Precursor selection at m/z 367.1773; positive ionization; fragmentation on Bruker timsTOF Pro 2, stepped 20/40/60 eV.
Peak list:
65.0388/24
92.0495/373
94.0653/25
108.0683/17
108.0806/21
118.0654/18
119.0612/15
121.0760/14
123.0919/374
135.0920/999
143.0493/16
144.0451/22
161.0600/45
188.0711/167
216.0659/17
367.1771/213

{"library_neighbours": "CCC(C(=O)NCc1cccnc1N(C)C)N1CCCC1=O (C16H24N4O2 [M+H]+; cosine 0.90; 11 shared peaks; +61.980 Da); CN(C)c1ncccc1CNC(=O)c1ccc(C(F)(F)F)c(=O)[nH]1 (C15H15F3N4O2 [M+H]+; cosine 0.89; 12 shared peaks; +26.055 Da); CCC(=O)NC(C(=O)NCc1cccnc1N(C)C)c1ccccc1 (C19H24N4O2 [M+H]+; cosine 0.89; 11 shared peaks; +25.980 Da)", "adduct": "[M+H]+", "candidate_formulas": "C13H27F4N2O3P (+1.3 ppm), C20H22N4O3 (+2.3 ppm), C19H27ClN2O3 (-2.7 ppm), C20H30O2S2 (+3.6 ppm), C20H27FO3S (+9.6 ppm); 62 CHNOPSFCl formulas within 10 ppm", "formula": "C20H22N4O3", "precursor_ion": "C20H23N4O3+", "groups": "amide; imide; benzene ring; pyridine", "smiles": "Cc1ccc2c(c1)C(=O)N(C(C)C(=O)NCc1cccnc1N(C)C)C2=O"}
